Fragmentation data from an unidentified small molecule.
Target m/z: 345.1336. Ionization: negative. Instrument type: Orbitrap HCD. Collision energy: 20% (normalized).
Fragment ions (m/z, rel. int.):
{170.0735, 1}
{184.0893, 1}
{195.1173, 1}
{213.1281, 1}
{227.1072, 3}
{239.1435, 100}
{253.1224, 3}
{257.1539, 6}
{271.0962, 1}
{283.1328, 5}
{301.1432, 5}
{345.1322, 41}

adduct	[M-H]-
formula	C19H22O6
rdbe	9
np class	Terpenoids; Diterpenoids
name	Gibberellin A30
smiles	C=C1CC23CC1C(O)CC2C12C=CC(O)C(C)(C(=O)O1)C2C3C(=O)O
